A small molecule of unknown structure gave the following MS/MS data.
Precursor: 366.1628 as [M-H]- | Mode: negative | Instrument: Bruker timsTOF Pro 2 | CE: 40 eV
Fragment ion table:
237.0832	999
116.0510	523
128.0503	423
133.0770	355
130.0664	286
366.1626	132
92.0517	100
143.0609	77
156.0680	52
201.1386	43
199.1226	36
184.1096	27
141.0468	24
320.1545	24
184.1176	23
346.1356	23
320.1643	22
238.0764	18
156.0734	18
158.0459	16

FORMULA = C21H22FN3O2
RDBE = 12
NAME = 2-({[3-(4-fluorophenyl)-1-phenyl-1H-pyrazol-4-yl]methyl}amino)-3-methylbutanoic acid
SMILES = CC(C)C(NCc1cn(-c2ccccc2)nc1-c1ccc(F)cc1)C(=O)O
